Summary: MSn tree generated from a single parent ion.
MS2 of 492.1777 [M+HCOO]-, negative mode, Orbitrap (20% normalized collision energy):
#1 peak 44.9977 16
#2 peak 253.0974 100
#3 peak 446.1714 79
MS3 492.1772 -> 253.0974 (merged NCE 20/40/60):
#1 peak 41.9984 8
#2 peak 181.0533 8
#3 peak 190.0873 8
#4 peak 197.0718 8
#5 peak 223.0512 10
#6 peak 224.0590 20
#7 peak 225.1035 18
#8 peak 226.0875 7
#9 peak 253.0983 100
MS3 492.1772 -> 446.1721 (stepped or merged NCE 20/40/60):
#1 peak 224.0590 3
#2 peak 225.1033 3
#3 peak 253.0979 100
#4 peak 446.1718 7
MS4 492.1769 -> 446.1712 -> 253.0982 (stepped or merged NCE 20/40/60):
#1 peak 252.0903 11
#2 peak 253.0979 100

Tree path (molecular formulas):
C26H26N3O7- -(C11H13NO5)-> C15H13N2O2-
C26H26N3O7- -(CH2O2)-> C25H24N3O5- -(C10H11NO3)-> C15H13N2O2-
{"formula": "C25H25N3O5", "smiles": "c1cc(CNC(=O)Nc2ccc3c(c2)C(=O)N(CC)c2ccccc2O3)cc(OC)c1OC"}
